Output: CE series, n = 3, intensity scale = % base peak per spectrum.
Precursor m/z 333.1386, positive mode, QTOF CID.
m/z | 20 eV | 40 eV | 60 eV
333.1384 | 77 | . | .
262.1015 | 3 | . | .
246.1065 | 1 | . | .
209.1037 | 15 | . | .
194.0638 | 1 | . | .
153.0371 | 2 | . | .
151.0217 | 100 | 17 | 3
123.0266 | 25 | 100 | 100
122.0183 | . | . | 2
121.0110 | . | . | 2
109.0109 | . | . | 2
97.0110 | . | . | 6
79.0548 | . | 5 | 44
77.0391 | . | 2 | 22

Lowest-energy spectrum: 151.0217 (C8H7OS+) on top. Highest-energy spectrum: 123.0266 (C7H7S+) on top.
Q: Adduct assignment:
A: [M+H]+
Q: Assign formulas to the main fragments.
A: 209.1037 C9H13N4O2+; 151.0217 C8H7OS+; 123.0266 C7H7S+
Q: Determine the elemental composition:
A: C16H20N4O2S
Q: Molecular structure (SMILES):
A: CCc1n[nH]c(C2CN(C(=O)c3sccc3C3CC3)CCO2)n1
Q: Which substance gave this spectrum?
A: 4-(3-cyclopropylthiophene-2-carbonyl)-2-(3-ethyl-1H-1,2,4-triazol-5-yl)morpholine
